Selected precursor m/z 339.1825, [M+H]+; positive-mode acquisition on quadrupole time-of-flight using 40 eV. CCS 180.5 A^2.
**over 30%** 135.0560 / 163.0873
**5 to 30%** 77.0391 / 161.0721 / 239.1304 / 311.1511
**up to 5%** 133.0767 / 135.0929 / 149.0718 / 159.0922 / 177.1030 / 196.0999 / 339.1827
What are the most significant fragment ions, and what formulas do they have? 311.1511 C17H19N4O2+; 239.1304 C14H15N4+; 163.0873 C9H11N2O+; 161.0721 C9H9N2O+; 159.0922 C10H11N2+; 135.0560 C7H7N2O+; 133.0767 C8H9N2+; 77.0391 C6H5+. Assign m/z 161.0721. C9H9N2O+. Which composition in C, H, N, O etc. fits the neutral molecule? C19H22N4O2. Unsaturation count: 11. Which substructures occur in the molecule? amide; lactam; benzene ring; pyrazole. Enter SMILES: CCn1nc(C2CC2)cc1C(=O)N1CCC(=O)N(C)c2ccccc21.
